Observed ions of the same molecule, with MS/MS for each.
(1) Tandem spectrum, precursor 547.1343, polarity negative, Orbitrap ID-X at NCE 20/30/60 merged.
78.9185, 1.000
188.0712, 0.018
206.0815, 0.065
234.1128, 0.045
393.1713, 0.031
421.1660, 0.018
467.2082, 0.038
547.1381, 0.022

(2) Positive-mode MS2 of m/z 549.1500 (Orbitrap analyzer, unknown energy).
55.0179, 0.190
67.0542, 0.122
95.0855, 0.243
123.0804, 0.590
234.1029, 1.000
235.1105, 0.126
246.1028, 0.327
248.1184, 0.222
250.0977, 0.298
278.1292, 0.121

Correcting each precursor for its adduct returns 548.1416 from 547.1343 as [M-H]-; 548.1427 from 549.1500 as [M+H]+.
1. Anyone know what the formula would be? C28H29BrN4O3
2. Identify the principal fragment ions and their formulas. from the [M+H]+ precursor, 248.1184 C16H14N3+; 246.1028 C16H12N3+; 234.1029 C15H12N3+; 95.0855 C7H11+; 55.0179 C3H3O+
3. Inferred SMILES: CCOC(=O)C(Cc1ccc(Nc2nccc3ccncc23)cc1)NC1=C(Br)C(=O)C12CCCCC2
4. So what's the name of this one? Zaurategrast ethyl ester
